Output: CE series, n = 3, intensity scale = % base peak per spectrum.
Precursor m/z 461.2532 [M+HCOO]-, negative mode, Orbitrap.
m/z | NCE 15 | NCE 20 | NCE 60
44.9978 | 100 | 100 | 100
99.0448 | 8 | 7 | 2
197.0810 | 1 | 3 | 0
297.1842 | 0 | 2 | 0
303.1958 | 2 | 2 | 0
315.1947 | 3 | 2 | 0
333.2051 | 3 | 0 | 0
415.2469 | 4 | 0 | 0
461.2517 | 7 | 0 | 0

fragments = 44.9978 CHO2-
formula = C25H36O5
name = vibsanin B
smiles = CC(C)=CCCC1(C)C=CC(OC(=O)C=C(C)C)C(C)(O)C=CC(=O)C(CO)=CC1
